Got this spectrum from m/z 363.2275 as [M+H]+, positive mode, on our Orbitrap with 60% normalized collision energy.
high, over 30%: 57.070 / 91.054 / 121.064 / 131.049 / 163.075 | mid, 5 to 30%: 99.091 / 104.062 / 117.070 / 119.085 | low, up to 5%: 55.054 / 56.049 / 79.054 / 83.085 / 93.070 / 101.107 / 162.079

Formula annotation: C20H30N2O4
Write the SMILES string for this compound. COC(=O)Cc1ccc(CN2CCN(C(=O)OC(C)(C)C)C(C)C2)cc1
